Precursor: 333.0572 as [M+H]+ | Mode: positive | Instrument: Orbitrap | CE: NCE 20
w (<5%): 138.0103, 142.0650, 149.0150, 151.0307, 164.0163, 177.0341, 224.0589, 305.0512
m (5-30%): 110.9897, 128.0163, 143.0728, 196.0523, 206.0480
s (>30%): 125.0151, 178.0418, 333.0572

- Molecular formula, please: C15H13ClN4OS
- Annotate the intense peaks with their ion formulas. 206.0480 C10H9ClN3+; 128.0163 C5H6NOS+; 125.0151 C7H6Cl+; 110.9897 C5H3OS+
- Identify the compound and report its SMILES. c1c(CNC(=O)c2cccs2)nnn1Cc1ccccc1Cl
